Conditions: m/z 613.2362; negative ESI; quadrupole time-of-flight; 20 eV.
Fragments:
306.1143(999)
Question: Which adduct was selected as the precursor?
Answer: [2M-H]-
Question: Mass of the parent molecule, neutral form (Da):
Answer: 307.1220
Question: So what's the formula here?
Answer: C16H18FNO4
Question: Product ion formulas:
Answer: 306.1143 C16H17FNO4-
